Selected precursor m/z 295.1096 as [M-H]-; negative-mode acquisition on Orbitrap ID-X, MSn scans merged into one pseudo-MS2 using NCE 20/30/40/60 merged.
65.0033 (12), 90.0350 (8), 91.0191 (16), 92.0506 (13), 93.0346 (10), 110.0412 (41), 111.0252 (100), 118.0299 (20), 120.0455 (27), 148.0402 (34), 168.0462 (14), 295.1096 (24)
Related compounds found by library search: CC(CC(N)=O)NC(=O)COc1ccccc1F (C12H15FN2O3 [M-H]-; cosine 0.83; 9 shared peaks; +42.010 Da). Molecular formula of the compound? C14H17FN2O4. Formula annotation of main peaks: 148.0402 C8H6NO2-; 120.0455 C7H6NO-; 111.0252 C6H4FO-. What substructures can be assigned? amide; alcohol; benzene ring; piperidine; aryl fluoride. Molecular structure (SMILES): NC(=O)C1(O)CCN(C(=O)COc2ccccc2F)CC1.
